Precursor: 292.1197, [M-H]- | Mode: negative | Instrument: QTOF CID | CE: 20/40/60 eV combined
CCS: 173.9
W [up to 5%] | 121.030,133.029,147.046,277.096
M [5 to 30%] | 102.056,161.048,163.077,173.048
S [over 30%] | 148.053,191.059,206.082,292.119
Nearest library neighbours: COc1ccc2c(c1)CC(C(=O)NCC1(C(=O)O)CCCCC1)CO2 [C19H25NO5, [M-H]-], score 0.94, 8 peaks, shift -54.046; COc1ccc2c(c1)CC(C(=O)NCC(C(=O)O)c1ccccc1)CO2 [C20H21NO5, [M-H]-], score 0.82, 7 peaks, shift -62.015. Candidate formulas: C15H19NO5 (+2.2 ppm), C16H15N5O (-2.3 ppm), C13H16FN5O2 (-6.2 ppm), C16H20FNOS (+6.9 ppm), C15H20ClN3O (-8.6 ppm); 22 CHNOPSFCl formulas within 10 ppm. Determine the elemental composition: C15H19NO5. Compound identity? 3-[(6-methoxy-3,4-dihydro-2H-1-benzopyran-3-yl)formamido]-2-methylpropanoic acid. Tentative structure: COc1ccc2c(c1)CC(C(=O)NCC(C)C(=O)O)CO2.
